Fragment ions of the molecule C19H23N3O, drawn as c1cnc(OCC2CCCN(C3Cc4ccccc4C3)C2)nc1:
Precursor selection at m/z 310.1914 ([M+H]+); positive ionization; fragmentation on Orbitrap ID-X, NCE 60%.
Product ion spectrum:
Low abundance: 82.0280 / 91.0538 / 96.0802. Less abundant: 44.0492 / 98.0959 / 115.0537 / 160.1116 / 214.1589. Abundant: 117.0694.
